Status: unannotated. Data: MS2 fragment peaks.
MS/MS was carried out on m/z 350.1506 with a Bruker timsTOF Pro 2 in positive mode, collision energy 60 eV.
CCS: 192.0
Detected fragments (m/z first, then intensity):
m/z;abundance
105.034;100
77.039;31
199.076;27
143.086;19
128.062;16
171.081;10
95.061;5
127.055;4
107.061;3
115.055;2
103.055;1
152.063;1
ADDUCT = [M+H]+
FORMULA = C20H19N3O3
GROUPS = amide, benzene ring, pyridine, furan
SMILES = Cc1oc(-c2ccccc2)c(C(=O)NCC(=O)Nc2cccnc2)c1C
NAME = 2-[(4,5-dimethyl-2-phenylfuran-3-yl)formamido]-N-(pyridin-3-yl)acetamide
